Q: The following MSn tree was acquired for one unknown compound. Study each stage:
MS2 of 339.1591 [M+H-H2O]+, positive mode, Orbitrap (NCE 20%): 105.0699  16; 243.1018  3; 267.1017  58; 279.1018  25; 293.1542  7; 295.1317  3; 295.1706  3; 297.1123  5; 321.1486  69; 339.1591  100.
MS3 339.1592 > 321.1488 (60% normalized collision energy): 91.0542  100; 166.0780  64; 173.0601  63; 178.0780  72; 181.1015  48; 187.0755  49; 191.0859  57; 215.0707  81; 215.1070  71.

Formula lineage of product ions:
C21H23O4+ -(H2O)-> C21H21O3+
What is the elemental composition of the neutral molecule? C21H24O5. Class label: Phenylpropanoids and polyketides > Stilbenes. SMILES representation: COc1cc(CCc2ccccc2)c(C(=O)O)c2c1CC(C(C)(C)O)O2.
